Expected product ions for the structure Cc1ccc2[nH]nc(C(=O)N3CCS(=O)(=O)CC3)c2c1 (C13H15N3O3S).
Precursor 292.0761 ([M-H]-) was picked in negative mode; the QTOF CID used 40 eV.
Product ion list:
90.987 40 C2H3O2S-
130.054 59 C8H6N2-
131.062 999 C8H7N2-
200.083 160 C11H10N3O-
CCS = 167.1
